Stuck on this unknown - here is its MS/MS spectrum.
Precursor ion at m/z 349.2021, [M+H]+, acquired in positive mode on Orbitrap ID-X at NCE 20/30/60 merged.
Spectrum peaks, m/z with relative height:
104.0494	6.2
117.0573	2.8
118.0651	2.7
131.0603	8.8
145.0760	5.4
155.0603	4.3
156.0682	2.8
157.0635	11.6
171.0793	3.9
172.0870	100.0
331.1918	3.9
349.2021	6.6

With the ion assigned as [M+H]+, the free molecule has mass 349.2021 - 1.0073 = 348.1948.
Taking C21H24N4O from the 17 candidates at 5 ppm (-0.5 ppm error, RDBE 12).
Given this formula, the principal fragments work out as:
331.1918 C21H23N4+, loss of water (H2O)
172.0870 C10H10N3+, loss of C11H15NO
157.0635 C9H7N3+, loss of C12H18NO
155.0603 C10H7N2+, loss of C11H18N2O
104.0494 C7H6N+, loss of C14H19N3O
Match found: C21H24N4O / Cn1cc(CNCC2(O)CCCc3ccccc32)c(-c2ccncc2)n1
